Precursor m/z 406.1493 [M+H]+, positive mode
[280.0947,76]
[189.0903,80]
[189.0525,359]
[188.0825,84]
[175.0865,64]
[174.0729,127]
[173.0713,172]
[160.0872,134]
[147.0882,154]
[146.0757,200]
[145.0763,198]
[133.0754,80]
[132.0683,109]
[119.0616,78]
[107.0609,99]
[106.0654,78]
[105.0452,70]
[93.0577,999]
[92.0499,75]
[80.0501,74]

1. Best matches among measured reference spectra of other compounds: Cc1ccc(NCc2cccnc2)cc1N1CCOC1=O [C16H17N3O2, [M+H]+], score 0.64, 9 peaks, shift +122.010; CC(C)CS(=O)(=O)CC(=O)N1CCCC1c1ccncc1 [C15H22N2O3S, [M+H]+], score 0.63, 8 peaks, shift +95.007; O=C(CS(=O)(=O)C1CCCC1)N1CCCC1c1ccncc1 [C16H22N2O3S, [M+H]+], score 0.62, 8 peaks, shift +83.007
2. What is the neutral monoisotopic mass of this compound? 405.1413
3. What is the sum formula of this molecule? C19H18F3N5O2
4. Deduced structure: c1(Cn2nnc(C(=O)NCc3cccc(OCC(F)(F)F)c3)c2C)ccncc1
5. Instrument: Bruker timsTOF Pro 2
6. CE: 40 eV
7. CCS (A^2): 194.3
